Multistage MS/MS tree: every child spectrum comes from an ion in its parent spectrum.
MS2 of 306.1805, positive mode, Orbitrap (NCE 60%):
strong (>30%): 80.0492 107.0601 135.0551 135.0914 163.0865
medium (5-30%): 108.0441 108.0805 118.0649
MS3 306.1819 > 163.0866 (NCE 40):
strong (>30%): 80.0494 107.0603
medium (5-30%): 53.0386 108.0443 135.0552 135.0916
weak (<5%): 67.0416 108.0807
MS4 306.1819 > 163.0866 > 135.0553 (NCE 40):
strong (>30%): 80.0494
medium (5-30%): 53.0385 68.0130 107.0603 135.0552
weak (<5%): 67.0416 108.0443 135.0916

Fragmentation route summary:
C16H24N3O3+ -(C7H13NO2)-> C9H11N2O+ -(C2H4)-> C7H7N2O+
Adduct: [M+H]+
Formula: C16H23N3O3
Smiles: CCn1cc(C(=O)N2CCCCC2CC(=O)O)c(C2CC2)n1
